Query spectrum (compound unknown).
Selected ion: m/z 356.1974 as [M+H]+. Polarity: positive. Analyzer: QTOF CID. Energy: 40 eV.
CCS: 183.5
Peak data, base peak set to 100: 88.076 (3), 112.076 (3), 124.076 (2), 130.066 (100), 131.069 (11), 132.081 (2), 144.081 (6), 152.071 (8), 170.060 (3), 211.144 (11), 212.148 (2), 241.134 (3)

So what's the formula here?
C20H25N3O3
Proposed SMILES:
c12ccccc1ccn2CC(=O)N1CCCC(C(=O)N2CCOCC2)C1
